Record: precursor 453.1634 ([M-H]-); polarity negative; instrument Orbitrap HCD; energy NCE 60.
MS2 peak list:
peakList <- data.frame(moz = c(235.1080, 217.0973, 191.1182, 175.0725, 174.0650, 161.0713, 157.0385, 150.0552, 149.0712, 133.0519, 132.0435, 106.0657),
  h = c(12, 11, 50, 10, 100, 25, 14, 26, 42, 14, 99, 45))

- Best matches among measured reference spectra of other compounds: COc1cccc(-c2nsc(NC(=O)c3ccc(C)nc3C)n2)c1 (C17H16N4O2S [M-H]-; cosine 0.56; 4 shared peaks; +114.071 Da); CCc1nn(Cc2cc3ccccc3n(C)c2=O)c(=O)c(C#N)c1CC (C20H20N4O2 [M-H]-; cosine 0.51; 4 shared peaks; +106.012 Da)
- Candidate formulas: C20H22N8O5 (-1.4 ppm), C22H28ClF5O2 (+1.9 ppm), C20H28ClFN6OS (-2.4 ppm), C26H25F3N2S (+3.6 ppm); 127 CHNOPSFCl formulas within 5 ppm
- Composition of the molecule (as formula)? C20H22N8O5
- Write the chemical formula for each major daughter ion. 191.1182 C11H15N2O-; 161.0713 C9H9N2O-; 157.0385 C6H7NO4-; 132.0435 C5H8O4-; 106.0657 C7H8N-
- Predicted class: Organic acids and derivatives > Carboxylic acids and derivatives > Amino acids, peptides, and analogues
- Tentative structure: CN(Cc1cnc2nc(N)nc(N)c2n1)c1ccc(C(=O)NC(CCC(=O)O)C(=O)O)cc1
- Identified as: methotrexate
